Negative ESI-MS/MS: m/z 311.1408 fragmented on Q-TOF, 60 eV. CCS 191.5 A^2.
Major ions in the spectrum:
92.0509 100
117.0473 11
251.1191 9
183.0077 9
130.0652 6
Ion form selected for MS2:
[M-H]-
Molecular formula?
C18H20N2O3
Can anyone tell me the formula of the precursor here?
C18H19N2O3-
Predicted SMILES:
Cc1ncc(C(=O)O)cc1C(=O)NCc1ccc(C(C)C)cc1
